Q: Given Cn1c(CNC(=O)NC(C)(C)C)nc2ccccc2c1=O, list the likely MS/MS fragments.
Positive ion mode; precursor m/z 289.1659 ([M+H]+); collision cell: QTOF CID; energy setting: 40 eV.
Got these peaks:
132.0448,0.475
143.0608,0.191
144.0448,0.353
146.0240,0.244
161.0713,1.000
173.0714,0.431
190.0979,0.279
216.0775,0.185
